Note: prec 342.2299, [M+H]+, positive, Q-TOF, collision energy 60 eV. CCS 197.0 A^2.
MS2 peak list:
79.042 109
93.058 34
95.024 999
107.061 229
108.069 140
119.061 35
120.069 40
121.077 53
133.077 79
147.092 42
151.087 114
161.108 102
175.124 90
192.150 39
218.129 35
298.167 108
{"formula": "C19H27N5O", "smiles": "CC(C)Cn1cc(C(=O)NCC2CCN(c3ccncc3)CC2)cn1"}
